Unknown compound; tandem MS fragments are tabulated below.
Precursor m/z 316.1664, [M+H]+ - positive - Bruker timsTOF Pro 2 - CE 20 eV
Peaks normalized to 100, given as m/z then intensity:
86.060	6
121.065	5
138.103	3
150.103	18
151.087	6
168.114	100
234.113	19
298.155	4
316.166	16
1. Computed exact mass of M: 315.1583
2. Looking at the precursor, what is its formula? C17H22N3O3+
3. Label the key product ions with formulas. 234.113 C13H16NO3+; 168.114 C8H14N3O+; 151.087 C8H11N2O+; 150.103 C8H12N3+; 86.060 C4H8NO+
4. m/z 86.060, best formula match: C4H8NO+
5. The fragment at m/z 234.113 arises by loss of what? C4H6N2
6. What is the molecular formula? C17H21N3O3
7. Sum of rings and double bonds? 9
8. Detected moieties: amide; methoxy; benzene ring; pyrazole
9. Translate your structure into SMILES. n1(C)cc(C2OCCC2NC(=O)Cc2cccc(OC)c2)cn1
